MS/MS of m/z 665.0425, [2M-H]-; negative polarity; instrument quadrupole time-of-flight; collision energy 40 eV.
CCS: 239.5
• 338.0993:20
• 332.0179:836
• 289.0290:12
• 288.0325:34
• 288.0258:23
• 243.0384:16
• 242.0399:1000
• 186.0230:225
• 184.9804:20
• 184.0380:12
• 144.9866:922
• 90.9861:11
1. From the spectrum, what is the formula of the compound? C13H13ClFNO4S
2. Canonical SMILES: O=C(COc1ccc(F)cc1Cl)NC1(C(=O)O)CCSC1
